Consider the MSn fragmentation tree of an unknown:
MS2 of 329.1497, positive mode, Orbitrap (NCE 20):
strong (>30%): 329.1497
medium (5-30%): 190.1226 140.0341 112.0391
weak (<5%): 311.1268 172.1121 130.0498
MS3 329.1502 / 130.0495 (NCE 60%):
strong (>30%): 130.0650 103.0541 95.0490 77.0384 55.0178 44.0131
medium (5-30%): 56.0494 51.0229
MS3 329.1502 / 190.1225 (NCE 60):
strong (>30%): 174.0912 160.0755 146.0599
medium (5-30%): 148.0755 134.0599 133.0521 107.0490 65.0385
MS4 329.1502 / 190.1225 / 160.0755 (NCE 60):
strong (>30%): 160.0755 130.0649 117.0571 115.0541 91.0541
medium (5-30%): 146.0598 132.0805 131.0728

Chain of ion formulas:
C18H21N2O4+, minus C13H13NO gives C5H8NO3+
C18H21N2O4+, minus C6H5NO3 gives C12H16NO+, minus C2H6 gives C10H10NO+
{"adduct": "[M+H]+", "formula": "C18H20N2O4", "smiles": "CC1=CC(C)(C)Nc2ccc(OC(=O)CN3C(=O)CCC3=O)cc21"}
